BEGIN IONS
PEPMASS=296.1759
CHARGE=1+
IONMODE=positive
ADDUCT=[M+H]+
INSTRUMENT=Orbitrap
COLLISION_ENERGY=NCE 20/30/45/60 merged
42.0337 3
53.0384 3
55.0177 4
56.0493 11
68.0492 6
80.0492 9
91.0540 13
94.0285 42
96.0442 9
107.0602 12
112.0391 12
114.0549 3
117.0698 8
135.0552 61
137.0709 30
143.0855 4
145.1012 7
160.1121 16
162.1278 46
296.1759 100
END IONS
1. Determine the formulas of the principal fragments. 162.1278 C11H16N+, 160.1121 C11H14N+, 137.0709 C7H9N2O+, 135.0552 C7H7N2O+, 94.0285 C5H4NO+
2. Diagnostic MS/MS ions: 91.0540 = benzyl/tropylium
3. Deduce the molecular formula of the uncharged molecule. C18H21N3O
4. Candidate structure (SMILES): c1ccc(CC2CCN(C(=O)c3cnc(C)nc3C)C2)cc1
